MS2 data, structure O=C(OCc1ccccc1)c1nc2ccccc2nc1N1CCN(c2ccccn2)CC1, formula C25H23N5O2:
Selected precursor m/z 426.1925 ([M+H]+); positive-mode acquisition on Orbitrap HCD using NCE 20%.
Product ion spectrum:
strong (>30%): 91.0540 [C7H7+] 211.1228 290.1401 [C17H16N5+] 382.2023 [C24H24N5+] 426.1922 [C25H24N5O2+]
medium (5-30%): 121.0758 [C7H9N2+] 291.1479 306.1234 [C18H16N3O2+]
